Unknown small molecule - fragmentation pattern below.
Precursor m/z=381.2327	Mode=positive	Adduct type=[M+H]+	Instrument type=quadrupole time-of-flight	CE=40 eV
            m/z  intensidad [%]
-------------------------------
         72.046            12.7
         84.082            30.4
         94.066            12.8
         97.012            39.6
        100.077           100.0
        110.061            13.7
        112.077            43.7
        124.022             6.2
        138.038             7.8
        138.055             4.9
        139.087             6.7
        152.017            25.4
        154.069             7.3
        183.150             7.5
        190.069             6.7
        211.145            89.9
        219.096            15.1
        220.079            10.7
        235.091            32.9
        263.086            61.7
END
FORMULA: C19H32N4O2S
SMILES: CCN(CC)C(=O)N1CCCC(C(=O)NCC(c2cccs2)N(C)C)C1
